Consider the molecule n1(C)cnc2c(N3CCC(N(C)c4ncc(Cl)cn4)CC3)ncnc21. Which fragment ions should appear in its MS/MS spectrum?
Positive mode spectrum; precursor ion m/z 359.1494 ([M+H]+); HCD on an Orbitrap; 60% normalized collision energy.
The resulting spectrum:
msms = {
    67.054: (28, "C5H7+"),
    105.070: 23,
    133.051: (56, "C6H5N4+"),
    135.066: (40, "C6H7N4+"),
    150.077: (29, "C6H8N5+"),
    162.077: (1000, "C7H8N5+"),
    188.093: (352, "C9H10N5+"),
    216.124: (133, "C11H14N5+")
}
